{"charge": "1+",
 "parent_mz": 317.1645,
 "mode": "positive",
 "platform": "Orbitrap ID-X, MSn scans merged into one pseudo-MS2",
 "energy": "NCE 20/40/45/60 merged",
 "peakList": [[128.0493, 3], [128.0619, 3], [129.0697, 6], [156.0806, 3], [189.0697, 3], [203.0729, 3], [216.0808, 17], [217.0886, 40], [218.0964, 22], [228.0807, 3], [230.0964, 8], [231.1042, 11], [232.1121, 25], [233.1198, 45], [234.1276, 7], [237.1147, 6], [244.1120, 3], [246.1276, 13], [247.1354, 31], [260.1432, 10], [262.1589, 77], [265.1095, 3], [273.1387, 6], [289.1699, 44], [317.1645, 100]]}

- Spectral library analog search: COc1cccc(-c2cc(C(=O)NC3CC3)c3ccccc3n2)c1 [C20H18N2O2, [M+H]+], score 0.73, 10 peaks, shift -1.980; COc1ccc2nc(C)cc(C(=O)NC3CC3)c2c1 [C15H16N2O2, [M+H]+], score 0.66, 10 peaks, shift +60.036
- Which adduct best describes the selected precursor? [M+H]+
- Mass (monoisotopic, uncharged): 316.1576
- Formula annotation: C21H20N2O
- Report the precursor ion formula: C21H21N2O+
- Write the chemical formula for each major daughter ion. 289.1699 C20H21N2+, 233.1198 C17H15N+, 217.0886 C16H11N+
- Loss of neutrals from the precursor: CO (carbon monoxide) to 289.1699
- What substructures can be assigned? amide; benzene ring; pyridine
- Report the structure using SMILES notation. Cc1ccc(-c2cc(C(=O)NC3CC3)c3ccccc3n2)c(C)c1
